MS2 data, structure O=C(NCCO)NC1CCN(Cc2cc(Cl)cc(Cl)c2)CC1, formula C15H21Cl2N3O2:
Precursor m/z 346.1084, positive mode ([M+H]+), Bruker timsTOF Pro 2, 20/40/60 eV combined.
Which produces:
158.9770 100 C7H5Cl2+
346.1086 52 C15H22Cl2N3O2+
242.0500 38 C12H14Cl2N+
285.0553 27 C13H15Cl2N2O+
259.0764 15 C12H17Cl2N2+
123.0004 6 C7H4Cl+
CCS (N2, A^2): 180.8
